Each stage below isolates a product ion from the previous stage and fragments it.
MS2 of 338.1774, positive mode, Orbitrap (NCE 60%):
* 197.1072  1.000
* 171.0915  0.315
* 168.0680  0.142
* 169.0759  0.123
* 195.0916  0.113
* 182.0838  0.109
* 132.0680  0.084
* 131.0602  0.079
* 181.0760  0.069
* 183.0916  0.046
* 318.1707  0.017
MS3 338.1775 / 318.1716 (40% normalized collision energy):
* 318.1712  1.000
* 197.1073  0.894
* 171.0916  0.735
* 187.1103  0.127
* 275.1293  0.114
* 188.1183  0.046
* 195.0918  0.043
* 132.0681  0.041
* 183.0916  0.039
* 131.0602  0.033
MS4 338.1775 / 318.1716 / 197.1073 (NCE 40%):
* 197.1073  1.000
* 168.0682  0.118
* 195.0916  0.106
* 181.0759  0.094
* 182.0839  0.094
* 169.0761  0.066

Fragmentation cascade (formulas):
C19H21FN5+, minus FH gives C19H20N5+, minus C6H7N3 gives C13H13N2+
ADDUCT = [M+H]+
FORMULA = C19H20FN5
SMILES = CCc1ncnc(N2CCC(c3ccc4cccnc4n3)CC2)c1F
